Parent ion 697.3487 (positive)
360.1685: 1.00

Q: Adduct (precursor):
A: [2M+Na]+
Q: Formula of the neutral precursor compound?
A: C20H23N3O2
Q: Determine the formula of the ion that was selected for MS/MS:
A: C40H46N6NaO4+
Q: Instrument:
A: Bruker timsTOF Pro 2
Q: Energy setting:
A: 60 eV
Q: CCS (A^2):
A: 262.0
